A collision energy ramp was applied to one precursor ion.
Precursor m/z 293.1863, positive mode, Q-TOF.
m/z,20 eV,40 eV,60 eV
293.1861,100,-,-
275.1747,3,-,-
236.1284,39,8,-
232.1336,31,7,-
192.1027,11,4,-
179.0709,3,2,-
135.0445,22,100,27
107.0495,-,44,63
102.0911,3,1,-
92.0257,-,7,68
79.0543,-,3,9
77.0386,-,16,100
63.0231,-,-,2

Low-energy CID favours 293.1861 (C16H25N2O3+), whereas high-energy CID favours 77.0386 (C6H5+).
1. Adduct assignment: [M+H]+
2. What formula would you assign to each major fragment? 236.1284 C13H18NO3+, 232.1336 C14H18NO2+, 192.1027 C11H14NO2+, 135.0445 C8H7O2+, 107.0495 C7H7O+, 92.0257 C6H4O+, 77.0386 C6H5+
3. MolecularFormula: C16H24N2O3
4. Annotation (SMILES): COc1cccc(C(=O)N2CC(C)N(CCO)C(C)C2)c1
5. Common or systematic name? 2-[(2R,6S)-4-(3-methoxybenzoyl)-2,6-dimethylpiperazin-1-yl]ethan-1-ol
